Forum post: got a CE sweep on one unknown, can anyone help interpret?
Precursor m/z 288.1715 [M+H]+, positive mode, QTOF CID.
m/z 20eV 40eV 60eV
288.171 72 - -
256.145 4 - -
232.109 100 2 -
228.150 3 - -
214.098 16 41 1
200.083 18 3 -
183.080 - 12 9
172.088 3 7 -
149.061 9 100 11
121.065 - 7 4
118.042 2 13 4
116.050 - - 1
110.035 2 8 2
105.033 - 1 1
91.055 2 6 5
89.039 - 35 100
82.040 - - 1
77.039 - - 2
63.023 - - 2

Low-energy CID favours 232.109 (C12H14N3O2+), whereas high-energy CID favours 89.039 (C7H5+).
- Main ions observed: 232.109 C12H14N3O2+; 214.098 C12H12N3O+; 200.083 C11H10N3O+; 149.061 C9H9O2+; 89.039 C7H5+
- So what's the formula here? C16H21N3O2
- Compound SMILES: COCc1ccc(C(=O)Nc2ccnn2CC(C)C)cc1
